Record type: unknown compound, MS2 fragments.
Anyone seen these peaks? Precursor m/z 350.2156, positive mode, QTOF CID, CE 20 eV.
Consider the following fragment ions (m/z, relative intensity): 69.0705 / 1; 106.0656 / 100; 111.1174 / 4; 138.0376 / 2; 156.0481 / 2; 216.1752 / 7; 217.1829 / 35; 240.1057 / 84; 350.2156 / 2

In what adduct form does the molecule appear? [M+H]+
Suggest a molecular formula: C20H31NO2S
Structure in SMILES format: O=S(Cc1cccc(NC2CCCCCCC2)c1)C1CCOCC1
Chemical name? N-{3-[(oxane-4-sulfinyl)methyl]phenyl}cyclooctanamine
